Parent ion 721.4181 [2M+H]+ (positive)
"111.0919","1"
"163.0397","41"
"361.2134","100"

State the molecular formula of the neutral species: C20H28N2O4
Putative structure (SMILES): C1CC(C(=O)NC(C)C(C)C)CCN1C(=O)c1ccc2c(c1)OCCO2
Chemical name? 1-(2,3-dihydro-1,4-benzodioxine-6-carbonyl)-N-(3-methylbutan-2-yl)piperidine-4-carboxamide
Which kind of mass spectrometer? Bruker timsTOF Pro 2
Which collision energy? 20/40/60 eV combined
Collision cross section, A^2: 280.9
